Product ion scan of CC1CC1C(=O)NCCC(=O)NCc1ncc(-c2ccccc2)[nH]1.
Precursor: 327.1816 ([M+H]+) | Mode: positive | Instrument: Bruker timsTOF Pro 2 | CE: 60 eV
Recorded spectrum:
mz,intensity
77.0389,3
83.0497,20
103.0546,70
104.0518,14
116.0498,2
117.0575,10
130.0658,16
140.0501,3
145.0761,3
157.0764,100
CCS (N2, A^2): 180.0
